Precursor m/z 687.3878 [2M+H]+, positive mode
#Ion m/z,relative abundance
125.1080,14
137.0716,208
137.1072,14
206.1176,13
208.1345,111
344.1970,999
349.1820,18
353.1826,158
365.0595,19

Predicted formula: C19H25N3O3. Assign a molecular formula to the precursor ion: C38H51N6O6+. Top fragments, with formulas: 344.1970 C19H26N3O3+, 208.1345 C12H18NO2+, 137.0716 C7H9N2O+. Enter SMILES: COc1cc2c(cc1OC)CCN(C(=O)c1cc(C(C)C)[nH]n1)CC2. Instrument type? Bruker timsTOF Pro 2. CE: 20/40/60 eV combined. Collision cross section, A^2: 256.5.
